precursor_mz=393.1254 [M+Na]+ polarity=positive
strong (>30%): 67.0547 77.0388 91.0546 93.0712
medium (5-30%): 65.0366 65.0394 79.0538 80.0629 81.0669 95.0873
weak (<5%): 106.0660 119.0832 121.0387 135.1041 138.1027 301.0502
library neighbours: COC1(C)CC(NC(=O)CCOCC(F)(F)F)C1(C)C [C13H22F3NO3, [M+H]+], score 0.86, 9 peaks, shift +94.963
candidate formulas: C20H22N2O3S (+2.9 ppm), C12H23F5N2O3S (+3.3 ppm), C19H24ClFO4 (+4.0 ppm), C22H20F2O3 (-5.1 ppm), C13H16F6N6 (+5.7 ppm); 103 CHNOPSFCl formulas within 10 ppm
formula: C20H22N2O3S
diagnostic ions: 77.0388 = phenyl
groups: amide; aniline nitrogen; sulfonamide; benzene ring
smiles: CN(C(=O)CN1c2cccc3cccc(c23)S1(=O)=O)C(C1CC1)C1CC1
instrument: Bruker timsTOF Pro 2
collision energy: 60 eV
ccs: 195.0
